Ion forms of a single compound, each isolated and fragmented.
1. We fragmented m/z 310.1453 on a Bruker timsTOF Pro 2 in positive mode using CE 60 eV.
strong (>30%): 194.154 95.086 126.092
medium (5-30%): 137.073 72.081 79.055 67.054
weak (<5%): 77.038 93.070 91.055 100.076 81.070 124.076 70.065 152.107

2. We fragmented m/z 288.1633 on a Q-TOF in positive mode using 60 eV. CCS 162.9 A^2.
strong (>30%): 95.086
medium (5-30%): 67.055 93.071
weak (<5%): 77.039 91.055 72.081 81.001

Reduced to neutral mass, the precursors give 287.1561 from 310.1453 as [M+Na]+, 287.1560 from 288.1633 as [M+H]+.
formula: C14H25NO3S
fragments: from the [M+H]+ precursor, 95.086 C7H11+; 93.071 C7H9+; 91.055 C7H7+; 77.039 C6H5+; 67.055 C5H7+
smiles: CCS(=O)(=O)CC(C)N(C)C(=O)C1CC2CCC1C2
